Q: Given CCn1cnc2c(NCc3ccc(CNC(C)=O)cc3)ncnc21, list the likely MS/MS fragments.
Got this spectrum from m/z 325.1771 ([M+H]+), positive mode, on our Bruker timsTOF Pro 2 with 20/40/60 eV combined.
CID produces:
77.040; 0.081 C6H5+ / 91.055; 0.131 C7H7+ / 93.070; 0.241 C7H9+ / 120.081; 0.676 C8H10N+ / 162.092; 0.316 C10H12NO+ / 164.094; 0.118 C7H10N5+ / 266.141; 0.250 C15H16N5+ / 325.178; 1.000 C17H21N6O+
Collision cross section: 174.5
